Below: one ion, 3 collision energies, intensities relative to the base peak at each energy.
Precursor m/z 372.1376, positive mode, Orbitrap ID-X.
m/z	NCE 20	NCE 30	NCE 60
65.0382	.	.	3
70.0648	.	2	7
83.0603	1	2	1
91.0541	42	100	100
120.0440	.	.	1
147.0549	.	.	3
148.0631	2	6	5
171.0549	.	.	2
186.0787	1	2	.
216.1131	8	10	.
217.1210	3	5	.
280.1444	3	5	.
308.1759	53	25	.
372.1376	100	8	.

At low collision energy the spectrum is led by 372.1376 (C19H22N3O3S+); at high energy, 91.0541 (C7H7+) takes over.
What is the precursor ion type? [M+H]+. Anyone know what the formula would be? C19H21N3O3S. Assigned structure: CN(C1CCN(c2nc3ccccc3o2)C1)S(=O)(=O)Cc1ccccc1. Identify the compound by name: N-[1-(1,3-benzoxazol-2-yl)pyrrolidin-3-yl]-N-methyl-1-phenylmethanesulfonamide.
